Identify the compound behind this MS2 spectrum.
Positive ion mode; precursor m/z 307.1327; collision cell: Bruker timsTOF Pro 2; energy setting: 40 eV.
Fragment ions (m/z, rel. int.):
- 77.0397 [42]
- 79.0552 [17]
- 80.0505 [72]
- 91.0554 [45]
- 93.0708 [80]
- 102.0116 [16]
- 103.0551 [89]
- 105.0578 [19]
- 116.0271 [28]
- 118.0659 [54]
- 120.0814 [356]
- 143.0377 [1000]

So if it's [M+H]+, the molecule itself is 307.1327 - 1.0073 = 306.1254 Da.
10 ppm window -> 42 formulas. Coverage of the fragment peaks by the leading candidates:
C10H16F2N6O3 +0.7 ppm, 100%
C15H19ClN4O +2.2 ppm, 100%
C16H14N6O +8.2 ppm, 100%
Peak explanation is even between C15H19ClN4O and C16H14N6O. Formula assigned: C15H19ClN4O (+2.2 ppm, RDBE 8).
Interpretation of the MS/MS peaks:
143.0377 C6H8ClN2+, loss of C9H12N2O
120.0814 C8H10N+, loss of C7H10ClN3O
118.0659 C8H8N+, loss of C7H12ClN3O
103.0551 C8H7+, loss of C7H13ClN4O
93.0708 C7H9+, loss of C8H11ClN4O
91.0554 C7H7+, loss of C8H13ClN4O
80.0505 C5H6N+, loss of C10H14ClN3O
Putative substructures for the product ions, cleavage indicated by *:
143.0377 *Cn1nc(C)c(Cl)c1C
120.0814 *CCCC(*)c1ccc[nH]1
118.0659 *CCCC(*)c1ccc[nH]1
80.0505 *C(*)c1ccc[nH]1
Confirmed: C1CCC(c2ccc[nH]2)N1C(=O)Cn1nc(C)c(Cl)c1C (C15H19ClN4O).
